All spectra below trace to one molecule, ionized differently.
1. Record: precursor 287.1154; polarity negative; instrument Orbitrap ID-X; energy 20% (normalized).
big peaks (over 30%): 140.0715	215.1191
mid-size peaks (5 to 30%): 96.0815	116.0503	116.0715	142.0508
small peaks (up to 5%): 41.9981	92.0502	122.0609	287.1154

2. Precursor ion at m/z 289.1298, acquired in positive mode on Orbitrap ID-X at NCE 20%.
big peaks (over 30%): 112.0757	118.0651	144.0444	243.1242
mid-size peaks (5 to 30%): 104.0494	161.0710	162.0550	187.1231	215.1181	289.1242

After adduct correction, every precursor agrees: 288.1227 from 287.1154 as [M-H]-; 288.1225 from 289.1298 as [M+H]+.
{"formula": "C14H16N4O3", "fragments": "from the [M-H]- precursor, 142.0508 C6H8NO3-; 116.0715 C5H10NO2-", "smiles": "CC(C)C(NC(=O)c1cn(-c2ccccc2)nn1)C(=O)O"}
